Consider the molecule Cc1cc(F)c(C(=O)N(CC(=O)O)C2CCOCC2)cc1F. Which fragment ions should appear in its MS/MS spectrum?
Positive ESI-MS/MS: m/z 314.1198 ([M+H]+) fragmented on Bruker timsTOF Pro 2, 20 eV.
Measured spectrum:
|m/z|height|ion|
|:-:|:-:|:-:|
|85.0658|0.04|C5H9O+|
|114.0924|0.03|C6H12NO+|
|155.0312|1.00|C8H5F2O+|
|184.0574|0.12|C9H8F2NO+|
|212.0525|0.09|C10H8F2NO2+|
|230.0629|0.33|C10H10F2NO3+|
CCS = 165.6
